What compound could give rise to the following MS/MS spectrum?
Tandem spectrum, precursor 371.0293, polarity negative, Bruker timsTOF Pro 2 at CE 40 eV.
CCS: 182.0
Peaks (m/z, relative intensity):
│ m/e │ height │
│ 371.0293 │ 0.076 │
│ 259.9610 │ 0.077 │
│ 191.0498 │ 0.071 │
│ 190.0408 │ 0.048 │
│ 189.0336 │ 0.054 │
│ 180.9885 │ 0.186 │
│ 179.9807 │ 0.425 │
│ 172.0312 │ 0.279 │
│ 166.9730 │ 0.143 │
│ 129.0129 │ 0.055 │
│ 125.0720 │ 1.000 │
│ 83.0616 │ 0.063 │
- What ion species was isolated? [M-H]-
- Elemental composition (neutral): C15H17ClN2O3S2
- Structural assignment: CC(=O)N1CCC(NS(=O)(=O)c2c(C)sc3ccc(Cl)cc23)C1
- Record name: N-(1-acetylpyrrolidin-3-yl)-5-chloro-2-methyl-1-benzothiophene-3-sulfonamide
